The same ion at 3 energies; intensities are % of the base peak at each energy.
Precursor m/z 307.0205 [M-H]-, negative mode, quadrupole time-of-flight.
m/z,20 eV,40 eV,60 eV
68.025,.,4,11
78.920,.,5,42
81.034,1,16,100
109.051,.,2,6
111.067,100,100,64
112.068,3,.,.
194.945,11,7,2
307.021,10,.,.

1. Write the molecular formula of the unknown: C12H13BrN4O
2. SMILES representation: CN(Cc1nnc[nH]1)C(=O)Cc1cccc(Br)c1
3. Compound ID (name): 2-(3-bromophenyl)-N-methyl-N-[(4H-1,2,4-triazol-3-yl)methyl]acetamide
